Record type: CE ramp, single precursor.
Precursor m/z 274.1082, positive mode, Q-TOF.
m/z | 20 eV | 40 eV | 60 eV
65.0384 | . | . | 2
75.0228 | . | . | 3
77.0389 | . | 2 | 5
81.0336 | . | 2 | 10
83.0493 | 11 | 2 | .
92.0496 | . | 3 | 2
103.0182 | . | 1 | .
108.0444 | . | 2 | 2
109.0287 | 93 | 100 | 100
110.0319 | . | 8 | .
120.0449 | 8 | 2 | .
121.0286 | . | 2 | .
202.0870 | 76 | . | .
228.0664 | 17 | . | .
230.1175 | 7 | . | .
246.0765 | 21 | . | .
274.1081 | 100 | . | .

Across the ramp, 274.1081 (C15H16NO4+) is the base peak at the low end and 109.0287 (C6H5O2+) at the high end.
1. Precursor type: [M+H]+
2. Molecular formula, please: C15H15NO4
3. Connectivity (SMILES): CCOC(=O)c1ccc(NC(=O)c2occc2C)cc1
